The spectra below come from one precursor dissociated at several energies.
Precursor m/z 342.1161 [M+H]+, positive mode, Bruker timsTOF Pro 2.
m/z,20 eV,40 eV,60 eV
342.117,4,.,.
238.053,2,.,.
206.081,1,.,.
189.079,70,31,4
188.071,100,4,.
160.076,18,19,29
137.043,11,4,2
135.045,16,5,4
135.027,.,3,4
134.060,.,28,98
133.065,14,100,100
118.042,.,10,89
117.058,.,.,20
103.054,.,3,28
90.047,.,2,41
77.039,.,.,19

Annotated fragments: 189.079 C11H11NO2+, 188.071 C11H10NO2+, 160.076 C10H10NO+, 137.043 C8H9S+, 134.060 C8H8NO+, 117.058 C8H7N+, 103.054 C8H7+, 90.047 C7H6+
Elemental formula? C19H19NO3S
Please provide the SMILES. COc1ccc(-c2nc(CS(=O)CCc3ccccc3)co2)cc1
